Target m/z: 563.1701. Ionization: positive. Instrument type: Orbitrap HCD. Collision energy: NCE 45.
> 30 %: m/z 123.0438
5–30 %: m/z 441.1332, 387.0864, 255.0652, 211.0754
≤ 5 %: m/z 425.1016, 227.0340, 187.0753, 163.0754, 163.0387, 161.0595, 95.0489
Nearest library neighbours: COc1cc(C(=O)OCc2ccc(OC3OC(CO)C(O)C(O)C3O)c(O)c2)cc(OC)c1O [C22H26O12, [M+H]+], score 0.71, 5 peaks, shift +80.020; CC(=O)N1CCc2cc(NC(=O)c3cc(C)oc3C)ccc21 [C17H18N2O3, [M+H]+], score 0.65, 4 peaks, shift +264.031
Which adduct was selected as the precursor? [M+H]+
Possible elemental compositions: C34H26O8 (+0.1 ppm), C26H27F5O8 (+0.4 ppm), C17H34Cl2F2N4O10 (+1.5 ppm), C23H29ClF2N4O8 (-2.4 ppm), C19H24F6N6O7 (+3.1 ppm); 350 CHNOPSFCl formulas within 5 ppm
Provide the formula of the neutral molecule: C34H26O8
What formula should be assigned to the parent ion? C34H27O8+
Compound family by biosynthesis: Shikimates and Phenylpropanoids; Isoflavonoids
Contained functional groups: phenol; benzene ring; furan
Any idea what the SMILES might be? CC1=CC2c3c(O)cc(-c4cc5ccc(O)cc5o4)cc3OC3(c4ccc(O)cc4O)Oc4cc(O)ccc4C(C1)C23
Identify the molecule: Albanol A
